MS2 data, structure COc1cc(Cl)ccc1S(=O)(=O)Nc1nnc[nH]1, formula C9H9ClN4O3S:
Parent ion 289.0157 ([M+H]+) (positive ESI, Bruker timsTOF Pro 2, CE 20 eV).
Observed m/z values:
m/z	I	annotation
204.9727	100	C7H6ClO3S+
289.0162	19	C9H10ClN4O3S+
157.0055	14
113.0155	5	C6H6Cl+
110.9996	4	C6H4Cl+
77.0389	3	C6H5+
